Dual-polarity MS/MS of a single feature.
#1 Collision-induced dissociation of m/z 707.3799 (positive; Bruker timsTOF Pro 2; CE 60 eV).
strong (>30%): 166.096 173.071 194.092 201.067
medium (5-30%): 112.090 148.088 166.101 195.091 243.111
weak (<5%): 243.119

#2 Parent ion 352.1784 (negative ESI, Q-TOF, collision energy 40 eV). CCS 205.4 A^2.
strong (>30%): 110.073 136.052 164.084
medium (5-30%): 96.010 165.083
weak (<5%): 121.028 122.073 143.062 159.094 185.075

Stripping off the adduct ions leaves 353.1863 from 707.3799 as [2M+H]+; 353.1857 from 352.1784 as [M-H]-.
Q: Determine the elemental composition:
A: C19H23N5O2
Q: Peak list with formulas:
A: from the [M-H]- precursor, 164.084 C8H10N3O-, 159.094 C10H11N2-, 136.052 C6H6N3O-, 122.073 C6H8N3-, 110.073 C5H8N3-
Q: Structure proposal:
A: CCc1cc(NC(=O)CCc2nc(-c3ccc(C(C)C)cc3)no2)[nH]n1
Q: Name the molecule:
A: N-(3-ethyl-1H-pyrazol-5-yl)-3-{3-[4-(propan-2-yl)phenyl]-1,2,4-oxadiazol-5-yl}propanamide
